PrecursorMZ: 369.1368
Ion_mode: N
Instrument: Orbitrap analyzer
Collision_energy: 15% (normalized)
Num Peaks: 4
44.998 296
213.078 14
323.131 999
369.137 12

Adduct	[M+HCOO]-
Formula	C18H17FN4O
Fragments	323.131 C18H16FN4O-
Smiles	Cn1nccc1-c1cncc(CNC(=O)Cc2ccc(F)cc2)c1
